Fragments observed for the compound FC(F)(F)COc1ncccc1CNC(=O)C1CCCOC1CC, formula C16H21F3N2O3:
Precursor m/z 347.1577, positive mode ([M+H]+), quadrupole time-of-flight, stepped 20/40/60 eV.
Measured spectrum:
strong (>30%): 190.048 [C8H7F3NO+] 347.159 [C16H22F3N2O3+] 92.050 [C6H6N+] 207.075 [C8H10F3N2O+]
medium (5-30%): 113.096 [C7H13O+] 95.086 [C7H11+] 233.053 [C9H8F3N2O2+] 329.148 [C16H20F3N2O2+] 162.053 [C7H7F3N+] 71.050 [C4H7O+] 110.040 141.092 [C8H13O2+]
